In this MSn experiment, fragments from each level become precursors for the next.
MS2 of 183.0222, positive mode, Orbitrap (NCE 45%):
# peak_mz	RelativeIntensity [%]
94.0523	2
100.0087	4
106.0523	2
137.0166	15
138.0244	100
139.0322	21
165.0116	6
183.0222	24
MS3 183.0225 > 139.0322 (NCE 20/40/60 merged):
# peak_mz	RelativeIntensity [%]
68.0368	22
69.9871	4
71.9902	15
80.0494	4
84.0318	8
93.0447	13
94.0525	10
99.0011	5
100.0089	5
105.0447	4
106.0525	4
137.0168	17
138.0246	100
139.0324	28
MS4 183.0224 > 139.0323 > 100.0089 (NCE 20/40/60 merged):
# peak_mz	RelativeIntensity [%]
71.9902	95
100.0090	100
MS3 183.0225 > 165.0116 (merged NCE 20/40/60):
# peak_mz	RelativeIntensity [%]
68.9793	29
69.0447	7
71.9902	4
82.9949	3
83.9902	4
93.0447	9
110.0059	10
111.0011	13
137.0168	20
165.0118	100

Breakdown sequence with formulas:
C7H7N2O2S+ -(CO2)-> C6H7N2S+ -(C3H3)-> C3H4N2S+
C7H7N2O2S+ -(H2O)-> C7H5N2OS+
adduct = [M+H]+
formula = C7H6N2O2S
smiles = C(C(=O)O)c1csc2nccn12
